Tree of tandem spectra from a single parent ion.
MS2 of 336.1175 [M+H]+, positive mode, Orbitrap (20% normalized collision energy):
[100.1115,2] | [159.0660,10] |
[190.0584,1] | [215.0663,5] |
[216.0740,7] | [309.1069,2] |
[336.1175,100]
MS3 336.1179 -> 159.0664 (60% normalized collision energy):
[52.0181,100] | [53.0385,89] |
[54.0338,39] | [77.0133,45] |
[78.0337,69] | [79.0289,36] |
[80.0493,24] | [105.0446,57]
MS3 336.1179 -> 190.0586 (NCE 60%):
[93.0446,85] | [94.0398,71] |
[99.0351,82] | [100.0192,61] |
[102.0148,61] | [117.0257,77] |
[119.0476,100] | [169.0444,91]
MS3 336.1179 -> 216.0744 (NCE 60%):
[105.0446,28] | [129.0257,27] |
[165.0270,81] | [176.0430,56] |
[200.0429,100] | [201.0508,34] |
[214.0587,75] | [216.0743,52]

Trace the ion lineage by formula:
C14H13F3N7+ -(C6H6F3N3)-> C8H7N4+
C14H13F3N7+ -(C7H6N4)-> C7H7F3N3+
C14H13F3N7+ -(C5H4N4)-> C9H9F3N3+
formula: C14H12F3N7
smiles: CN(c1nccc(C(F)(F)F)n1)C1CN(c2nccnc2C#N)C1
